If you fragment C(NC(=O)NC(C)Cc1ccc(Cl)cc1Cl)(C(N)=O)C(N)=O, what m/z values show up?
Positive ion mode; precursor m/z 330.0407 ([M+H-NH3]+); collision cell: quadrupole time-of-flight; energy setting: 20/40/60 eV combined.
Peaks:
  73.040 (100) (C2H5N2O+)
  158.977 (24) (C7H5Cl2+)
  158.971 (7)
  101.036 (5) (C3H5N2O2+)
  187.009 (4) (C9H9Cl2+)
  122.999 (2) (C7H4Cl+)
  127.013 (2) (C4H3N2O3+)
Collision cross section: 162.4
